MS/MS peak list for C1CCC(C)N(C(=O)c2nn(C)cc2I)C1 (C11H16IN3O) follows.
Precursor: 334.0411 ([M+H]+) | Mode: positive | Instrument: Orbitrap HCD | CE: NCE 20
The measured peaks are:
strong (>30%): 234.9363 [C5H4IN2O+] 334.0408 [C11H17IN3O+]
medium (5-30%): 263.9626 [C6H7IN3O+]
weak (<5%): 251.9627 [C5H7IN3O+]
